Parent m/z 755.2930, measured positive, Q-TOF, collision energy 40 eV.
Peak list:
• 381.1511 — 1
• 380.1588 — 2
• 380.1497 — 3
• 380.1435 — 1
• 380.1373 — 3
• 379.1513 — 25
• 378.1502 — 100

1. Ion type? [2M+H]+
2. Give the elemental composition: C19H19N7S
